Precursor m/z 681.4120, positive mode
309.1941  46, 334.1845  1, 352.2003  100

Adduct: [2M+Na]+
Formula: C19H27N3O2
Precursor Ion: C38H54N6NaO4+
Smiles: Cc1cc(C)cc(C2CCN(C(=O)C3CCCN3C(N)=O)CC2)c1
Instrument: Bruker timsTOF Pro 2
Collision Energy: 60 eV
Ccs: 262.9
